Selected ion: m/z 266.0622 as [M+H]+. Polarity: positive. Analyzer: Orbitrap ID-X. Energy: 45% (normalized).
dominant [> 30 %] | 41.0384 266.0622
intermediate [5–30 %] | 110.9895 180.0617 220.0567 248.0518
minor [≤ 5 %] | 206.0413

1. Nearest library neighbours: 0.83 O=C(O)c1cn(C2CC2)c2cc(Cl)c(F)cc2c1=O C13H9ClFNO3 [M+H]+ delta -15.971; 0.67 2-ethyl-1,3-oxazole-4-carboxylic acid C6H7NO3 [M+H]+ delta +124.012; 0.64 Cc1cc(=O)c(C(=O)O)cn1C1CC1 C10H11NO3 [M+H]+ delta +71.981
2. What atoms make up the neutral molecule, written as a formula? C13H9F2NO3
3. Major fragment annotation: 248.0518 C13H8F2NO2+; 220.0567 C12H8F2NO+; 206.0413 C11H6F2NO+; 180.0617 C10H8F2N+; 41.0384 C3H5+
4. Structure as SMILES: O=C(O)c1cn(C2CC2)c2cc(F)c(F)cc2c1=O
